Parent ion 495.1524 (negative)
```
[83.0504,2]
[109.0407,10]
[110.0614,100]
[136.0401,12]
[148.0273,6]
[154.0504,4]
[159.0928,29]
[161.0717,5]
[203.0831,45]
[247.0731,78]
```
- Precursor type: [2M-H]-
- Chemical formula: C12H12N2O4
- Translate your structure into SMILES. Cc1oc(CNC(=O)c2ccc[nH]2)cc1C(=O)O
- State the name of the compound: 2-methyl-5-{[(1H-pyrrol-2-yl)formamido]methyl}furan-3-carboxylic acid
- Which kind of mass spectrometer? Bruker timsTOF Pro 2
- Which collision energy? 40 eV
- Collision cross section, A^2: 210.4
